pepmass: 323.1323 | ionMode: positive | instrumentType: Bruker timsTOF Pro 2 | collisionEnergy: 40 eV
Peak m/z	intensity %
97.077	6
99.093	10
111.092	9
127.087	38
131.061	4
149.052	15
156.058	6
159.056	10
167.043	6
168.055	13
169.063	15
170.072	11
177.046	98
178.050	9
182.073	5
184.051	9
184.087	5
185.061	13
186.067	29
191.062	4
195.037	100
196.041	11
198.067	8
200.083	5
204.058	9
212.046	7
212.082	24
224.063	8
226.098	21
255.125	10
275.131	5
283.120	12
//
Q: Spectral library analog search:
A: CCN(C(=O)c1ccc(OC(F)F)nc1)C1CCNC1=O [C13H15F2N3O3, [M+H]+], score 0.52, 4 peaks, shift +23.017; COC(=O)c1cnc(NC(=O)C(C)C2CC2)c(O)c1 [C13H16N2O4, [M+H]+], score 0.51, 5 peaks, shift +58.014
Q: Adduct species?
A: [M+H]+
Q: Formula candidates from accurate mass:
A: C10H14N10O3 (0.0 ppm), C15H16F2N4O2 (+2.8 ppm), C16H25Cl2FO (-5.0 ppm); 50 CHNOPSFCl formulas within 10 ppm
Q: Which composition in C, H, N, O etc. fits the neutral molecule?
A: C15H16F2N4O2
Q: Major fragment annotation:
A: 226.098 C13H12N3O+; 212.082 C12H10N3O+; 195.037 C9H5F2N2O+; 177.046 C9H6FN2O+; 127.087 C6H11N2O+
Q: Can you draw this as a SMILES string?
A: CC1CN(C)C(=O)CN1C(=O)c1c(C(F)F)nc2ccccn12
